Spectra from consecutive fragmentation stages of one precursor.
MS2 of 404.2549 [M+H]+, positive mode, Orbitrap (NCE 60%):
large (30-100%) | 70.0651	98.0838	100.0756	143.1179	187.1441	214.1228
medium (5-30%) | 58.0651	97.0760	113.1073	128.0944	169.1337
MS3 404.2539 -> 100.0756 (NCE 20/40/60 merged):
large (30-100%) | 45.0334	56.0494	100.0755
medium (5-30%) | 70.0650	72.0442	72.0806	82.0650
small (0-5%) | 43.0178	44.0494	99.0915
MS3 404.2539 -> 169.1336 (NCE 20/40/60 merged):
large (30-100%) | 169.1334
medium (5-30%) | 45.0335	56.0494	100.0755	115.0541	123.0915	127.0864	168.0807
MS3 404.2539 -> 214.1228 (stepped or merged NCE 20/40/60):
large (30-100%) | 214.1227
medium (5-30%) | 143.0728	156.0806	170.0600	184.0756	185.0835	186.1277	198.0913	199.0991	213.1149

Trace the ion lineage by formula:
C22H34N3O4+ -(C17H24N2O3)-> C5H10NO+
C22H34N3O4+ -(C13H17NO3)-> C9H17N2O+
C22H34N3O4+ -(C8H18N2O3)-> C14H16NO+
Formula	C22H33N3O4
Smiles	C(Oc1ccc2c(c1)c(C(C)=O)c(C)n2CC)C(O)CN1CCN(CCO)CC1
